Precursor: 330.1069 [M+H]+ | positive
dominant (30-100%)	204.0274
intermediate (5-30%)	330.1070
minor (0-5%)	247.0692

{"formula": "C14H14F3N3O3", "precursor_ion": "C14H15F3N3O3+", "rdbe": "8", "groups": "amide; pyridine; trifluoromethyl", "smiles": "Cc1cc(CN(C)C(=O)c2cccnc2OCC(F)(F)F)no1", "instrument": "Bruker timsTOF Pro 2", "collision_energy": "20 eV", "ccs": "164.5"}
